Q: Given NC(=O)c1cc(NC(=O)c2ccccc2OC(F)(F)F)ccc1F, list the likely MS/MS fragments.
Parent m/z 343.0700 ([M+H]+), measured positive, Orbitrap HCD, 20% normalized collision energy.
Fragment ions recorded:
DOMINANT, 30-100%:
323.064	326.043	343.070
INTERMEDIATE, 5-30%:
121.028
MINOR, 0-5%:
189.016	303.058
